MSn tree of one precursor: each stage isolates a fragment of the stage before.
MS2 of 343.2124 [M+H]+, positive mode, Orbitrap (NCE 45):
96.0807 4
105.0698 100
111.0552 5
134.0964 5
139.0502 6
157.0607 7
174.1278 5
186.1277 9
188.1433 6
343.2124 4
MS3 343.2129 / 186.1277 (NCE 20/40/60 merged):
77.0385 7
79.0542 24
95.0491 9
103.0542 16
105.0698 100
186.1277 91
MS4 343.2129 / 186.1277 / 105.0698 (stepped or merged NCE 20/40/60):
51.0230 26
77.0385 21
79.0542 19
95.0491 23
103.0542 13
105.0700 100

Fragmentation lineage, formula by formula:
C19H27N4O2+, minus C6H11N3O2 gives C13H16N+, minus C5H7N gives C8H9+
1. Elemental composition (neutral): C19H26N4O2
2. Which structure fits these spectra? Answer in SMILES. O=C1CCC(C(=O)NCC2CCN(CCc3ccccc3)C2)=NN1C
